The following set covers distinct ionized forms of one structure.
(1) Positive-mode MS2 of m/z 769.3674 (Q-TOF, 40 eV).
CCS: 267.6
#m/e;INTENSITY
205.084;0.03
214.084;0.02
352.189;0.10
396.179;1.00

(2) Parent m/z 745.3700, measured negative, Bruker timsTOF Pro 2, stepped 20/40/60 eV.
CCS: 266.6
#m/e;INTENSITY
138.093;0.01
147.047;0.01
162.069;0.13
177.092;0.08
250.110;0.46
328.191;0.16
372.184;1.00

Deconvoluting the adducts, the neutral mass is 373.1891 from 769.3674 as [2M+Na]+; 373.1886 from 745.3700 as [2M-H]-.
Q: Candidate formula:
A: C21H27NO5
Q: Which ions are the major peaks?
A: from the [2M-H]- precursor, 372.184 C21H26NO5-, 328.191 C20H26NO3-, 250.110 C13H16NO4-, 177.092 C11H13O2-, 162.069 C10H10O2-
Q: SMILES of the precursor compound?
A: COc1cc2c(cc1OC)C(CC(=O)O)N(C(=O)CC1C=CCCC1)CC2
